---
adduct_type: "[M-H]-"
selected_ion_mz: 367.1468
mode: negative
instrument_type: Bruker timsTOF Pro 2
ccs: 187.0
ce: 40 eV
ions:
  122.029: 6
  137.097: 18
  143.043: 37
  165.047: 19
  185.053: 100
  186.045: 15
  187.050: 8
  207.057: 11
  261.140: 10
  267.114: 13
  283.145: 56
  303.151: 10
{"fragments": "283.145 C17H19N2O2-; 185.053 C8H7F2N2O-; 143.043 C6H5F2N2-", "formula": "C18H22F2N2O4", "rdbe": "8", "groups": "carboxylic acid; amide; benzene ring; aryl fluoride", "smiles": "CC(=O)Nc1cc(NC(=O)CC2(CC(=O)O)CCCCC2)c(F)cc1F"}
